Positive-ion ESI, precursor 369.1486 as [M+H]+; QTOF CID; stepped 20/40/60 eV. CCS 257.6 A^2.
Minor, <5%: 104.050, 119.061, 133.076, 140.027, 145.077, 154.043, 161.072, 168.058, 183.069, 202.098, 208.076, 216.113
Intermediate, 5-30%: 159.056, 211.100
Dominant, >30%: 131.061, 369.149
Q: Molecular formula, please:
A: C20H21ClN4O
Q: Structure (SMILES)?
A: O=C(Cc1c[nH]c2ncccc12)N1CCCN(c2ccccc2Cl)CC1
Q: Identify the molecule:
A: 1-[4-(2-chlorophenyl)-1,4-diazepan-1-yl]-2-{1H-pyrrolo[2,3-b]pyridin-3-yl}ethan-1-one
